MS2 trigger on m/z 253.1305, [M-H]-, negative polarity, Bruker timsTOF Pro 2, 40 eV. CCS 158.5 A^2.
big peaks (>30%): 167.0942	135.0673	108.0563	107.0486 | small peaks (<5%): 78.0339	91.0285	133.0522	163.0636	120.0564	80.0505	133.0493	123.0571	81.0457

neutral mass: 254.1379
precursor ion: C11H17N4O3-
fragments: 167.0942 C7H11N4O-, 135.0673 C6H7N4-, 108.0563 C5H6N3-
formula: C11H18N4O3
rdbe: 5
groups: amide, alcohol, methoxy, pyrrolidine
smiles: C1(OC)CN(C(=O)C(C)(C)O)CC1c1c[nH]nn1
name: 2-hydroxy-1-[(3S,4S)-3-methoxy-4-(1H-1,2,3-triazol-4-yl)pyrrolidin-1-yl]-2-methylpropan-1-one
